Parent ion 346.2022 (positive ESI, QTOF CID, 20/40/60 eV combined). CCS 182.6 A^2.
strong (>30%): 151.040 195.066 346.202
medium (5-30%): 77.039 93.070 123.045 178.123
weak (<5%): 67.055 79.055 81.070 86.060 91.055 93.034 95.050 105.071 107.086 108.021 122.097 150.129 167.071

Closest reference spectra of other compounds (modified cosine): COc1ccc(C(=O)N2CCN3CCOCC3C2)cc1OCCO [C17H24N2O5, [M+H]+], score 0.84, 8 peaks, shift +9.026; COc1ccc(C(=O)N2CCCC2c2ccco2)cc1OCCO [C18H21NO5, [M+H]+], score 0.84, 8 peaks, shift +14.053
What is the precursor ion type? [M+H]+
What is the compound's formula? C20H27NO4
Which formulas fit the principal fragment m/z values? 195.066 C10H11O4+; 178.123 C11H16NO+; 151.040 C8H7O3+; 150.129 C10H16N+; 123.045 C7H7O2+; 93.070 C7H9+; 91.055 C7H7+; 77.039 C6H5+
Can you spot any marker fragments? 77.039 = phenyl
Assigned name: 2-(5-{2-azaspiro[5.5]undec-8-ene-2-carbonyl}-2-methoxyphenoxy)ethan-1-ol
In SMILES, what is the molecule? C(=O)(c1ccc(OC)c(OCCO)c1)N1CCCC2(CC=CCC2)C1
